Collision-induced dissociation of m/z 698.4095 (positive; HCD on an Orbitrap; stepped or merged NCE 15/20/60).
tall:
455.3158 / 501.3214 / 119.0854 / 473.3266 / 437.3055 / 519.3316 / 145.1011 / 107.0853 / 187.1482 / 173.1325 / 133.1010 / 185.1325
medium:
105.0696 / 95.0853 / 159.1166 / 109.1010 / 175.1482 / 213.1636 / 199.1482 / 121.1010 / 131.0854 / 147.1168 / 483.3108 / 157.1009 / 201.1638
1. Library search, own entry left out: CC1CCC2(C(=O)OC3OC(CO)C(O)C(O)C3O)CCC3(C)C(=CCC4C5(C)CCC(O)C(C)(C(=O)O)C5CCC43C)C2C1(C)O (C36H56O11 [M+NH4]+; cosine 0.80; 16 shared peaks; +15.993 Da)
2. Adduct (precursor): [M+NH4]+
3. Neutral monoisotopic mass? 680.3772
4. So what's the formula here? C36H56O12
5. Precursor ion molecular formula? C36H60NO12+
6. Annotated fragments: 519.3316 C30H47O7+, 501.3214 C30H45O6+, 473.3266 C29H45O5+, 455.3158 C29H43O4+, 437.3055 C29H41O3+, 145.1011 C11H13+, 119.0854 C9H11+, 107.0853 C8H11+
7. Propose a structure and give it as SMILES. CC1CCC2(C(=O)OC3OC(CO)C(O)C(O)C3O)CCC3(C)C(=CCC4C5(C)CC(O)C(O)C(C)(C(=O)O)C5CCC43C)C2C1(C)O
8. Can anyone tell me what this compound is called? Suavissimoside R1
9. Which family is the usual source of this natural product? Rosaceae
